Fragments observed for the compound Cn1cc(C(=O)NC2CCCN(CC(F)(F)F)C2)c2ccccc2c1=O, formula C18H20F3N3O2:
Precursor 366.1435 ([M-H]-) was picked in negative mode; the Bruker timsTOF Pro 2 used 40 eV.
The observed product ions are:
- s (>30%): 158.0610 [C10H8NO-]
- m (5-30%): 130.0667 [C9H8N-] / 306.1247 [C18H16N3O2-] / 346.1387 [C18H18F2N3O2-]
- w (<5%): 101.0418 / 326.1328 [C18H17FN3O2-]
CCS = 187.3
